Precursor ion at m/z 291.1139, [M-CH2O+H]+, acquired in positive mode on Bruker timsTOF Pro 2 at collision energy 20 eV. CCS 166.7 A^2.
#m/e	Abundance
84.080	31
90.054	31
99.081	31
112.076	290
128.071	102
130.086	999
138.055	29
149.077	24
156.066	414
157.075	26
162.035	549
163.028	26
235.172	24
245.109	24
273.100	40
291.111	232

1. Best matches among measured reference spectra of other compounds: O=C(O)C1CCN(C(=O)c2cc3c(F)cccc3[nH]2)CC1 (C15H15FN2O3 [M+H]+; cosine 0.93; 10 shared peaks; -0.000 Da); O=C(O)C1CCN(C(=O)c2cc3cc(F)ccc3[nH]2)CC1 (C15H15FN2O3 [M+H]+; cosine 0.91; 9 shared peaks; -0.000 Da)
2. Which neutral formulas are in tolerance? C16H17FN2O4 (-0.1 ppm), C13H17N6O2P (+6.6 ppm), C10H22ClFN2O6 (+6.7 ppm); 57 CHNOPSFCl formulas within 10 ppm
3. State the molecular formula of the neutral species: C16H17FN2O4
4. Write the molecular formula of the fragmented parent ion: C15H16FN2O3+
5. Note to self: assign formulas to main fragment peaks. 130.086 C6H12NO2+; 128.071 C6H10NO2+; 112.076 C6H10NO+
6. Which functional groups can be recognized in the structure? amide, methoxy, benzene ring, aryl fluoride
7. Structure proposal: C1CC(CNC(=O)c2cc(OC)no2)C(c2ccc(F)cc2)O1
